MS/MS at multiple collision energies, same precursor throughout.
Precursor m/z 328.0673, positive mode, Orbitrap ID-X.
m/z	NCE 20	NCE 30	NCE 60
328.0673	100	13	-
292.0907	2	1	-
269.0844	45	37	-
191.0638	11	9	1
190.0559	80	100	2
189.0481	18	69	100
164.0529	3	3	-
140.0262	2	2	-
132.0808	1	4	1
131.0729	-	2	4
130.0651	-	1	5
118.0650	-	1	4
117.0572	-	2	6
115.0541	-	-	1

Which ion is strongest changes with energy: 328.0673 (C17H15ClN3S+) at the low end, 189.0481 (C10H9N2S+) at the high end.
1. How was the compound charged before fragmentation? [M+H]+
2. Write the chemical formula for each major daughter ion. 191.0638 C10H11N2S+; 190.0559 C10H10N2S+; 189.0481 C10H9N2S+
3. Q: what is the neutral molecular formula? C17H14ClN3S
4. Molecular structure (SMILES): c1sc(=NN=Cc2ccccc2Cl)n(-c2ccccc2)c1C
